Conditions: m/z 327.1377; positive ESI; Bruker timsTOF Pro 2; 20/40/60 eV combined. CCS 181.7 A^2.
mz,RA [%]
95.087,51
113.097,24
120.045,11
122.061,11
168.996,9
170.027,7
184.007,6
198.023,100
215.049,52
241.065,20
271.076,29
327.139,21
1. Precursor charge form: [M+H]+
2. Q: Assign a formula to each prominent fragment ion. 271.076 C11H15N2O4S+, 215.049 C8H11N2O3S+, 198.023 C8H8NO3S+, 113.097 C7H13O+, 95.087 C7H11+
3. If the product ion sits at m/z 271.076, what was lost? C4H8
4. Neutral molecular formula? C15H22N2O4S
5. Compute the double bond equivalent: 6
6. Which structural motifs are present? amide; sulfonamide; benzene ring
7. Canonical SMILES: CNS(=O)(=O)c1cccc(C(=O)NC2CCOC(C)(C)C2)c1
